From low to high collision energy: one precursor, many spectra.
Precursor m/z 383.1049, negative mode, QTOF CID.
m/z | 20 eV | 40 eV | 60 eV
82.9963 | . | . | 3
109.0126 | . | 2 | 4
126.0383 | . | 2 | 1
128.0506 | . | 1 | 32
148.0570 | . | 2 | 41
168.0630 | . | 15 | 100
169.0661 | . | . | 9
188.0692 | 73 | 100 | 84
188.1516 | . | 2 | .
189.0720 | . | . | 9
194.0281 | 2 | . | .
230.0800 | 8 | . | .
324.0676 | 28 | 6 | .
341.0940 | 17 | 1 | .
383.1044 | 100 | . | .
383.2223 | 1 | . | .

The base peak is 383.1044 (C18H18F3N2O2S-) when the collision energy is low and 168.0630 (C9H8F2N-) when it is high.
- How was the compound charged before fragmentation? [M-H]-
- From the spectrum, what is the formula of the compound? C18H19F3N2O2S
- Translate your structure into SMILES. CC(=O)NC(CC(=O)Nc1cccc(CCC(F)(F)F)c1)c1cccs1
- State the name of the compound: 3-acetamido-3-(thiophen-2-yl)-N-[3-(3,3,3-trifluoropropyl)phenyl]propanamide
